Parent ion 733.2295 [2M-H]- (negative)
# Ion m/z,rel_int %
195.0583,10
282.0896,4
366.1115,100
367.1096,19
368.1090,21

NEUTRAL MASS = 367.1187
FORMULA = C18H22ClNO5
FRAGMENTS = 366.1115 C18H21ClNO5-; 282.0896 C14H17ClNO3-; 195.0583 C11H12ClO-
SMILES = O=C(O)CC1CN(C(=O)C2(c3ccc(Cl)cc3)CCOCC2)CCO1
INSTRUMENT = Bruker timsTOF Pro 2
COLLISION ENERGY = 40 eV
CCS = 260.4
